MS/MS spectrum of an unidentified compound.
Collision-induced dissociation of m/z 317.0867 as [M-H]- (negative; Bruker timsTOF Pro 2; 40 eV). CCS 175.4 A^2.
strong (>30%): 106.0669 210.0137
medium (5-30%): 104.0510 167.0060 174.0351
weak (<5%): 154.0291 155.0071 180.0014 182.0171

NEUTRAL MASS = 318.0935
PRECURSOR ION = C17H15ClFN2O-
FORMULA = C17H16ClFN2O
SMILES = CC(C(=O)NC1CC1c1ccc(Cl)c(F)c1)c1ccncc1
NAME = N-[(1R,2S)-2-(4-chloro-3-fluorophenyl)cyclopropyl]-2-(pyridin-4-yl)propanamide
